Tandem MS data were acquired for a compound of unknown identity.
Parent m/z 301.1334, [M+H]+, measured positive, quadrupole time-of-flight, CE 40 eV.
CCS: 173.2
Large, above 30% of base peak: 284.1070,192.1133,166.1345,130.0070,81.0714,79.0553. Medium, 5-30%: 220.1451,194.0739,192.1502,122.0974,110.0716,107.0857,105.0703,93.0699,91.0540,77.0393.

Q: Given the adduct [M+H]+, what is the neutral mass? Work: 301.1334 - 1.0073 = 300.1261 Da.
formula_candidates=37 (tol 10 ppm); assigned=C12H20N4O3S; error=+1.7 ppm; rdbe=5
What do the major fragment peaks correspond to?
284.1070 C12H18N3O3S+, loss of ammonia (H3N)
194.0739 C9H12N3S+, loss of C3H9NO3
166.1345 C9H16N3+, loss of C3H5NO3S
130.0070 C3H4N3OS+, loss of C9H17NO2
110.0716 C5H8N3+, loss of C7H13NO3S
81.0714 C6H9+, loss of C6H12N4O3S
These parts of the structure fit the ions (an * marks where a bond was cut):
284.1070 *C(=O)C(C)S(=O)(=O)c1nc(CCC2CCCC2)n[nH]1
166.1345 *c1nc(CCC2CCCC2)n[nH]1
81.0714 *CC1CCCC1
Thus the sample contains 2-{[3-(2-cyclopentylethyl)-1H-1,2,4-triazol-5-yl]sulfonyl}propanamide (C12H20N4O3S), drawn as CC(C(N)=O)S(=O)(=O)c1nc(CCC2CCCC2)n[nH]1.
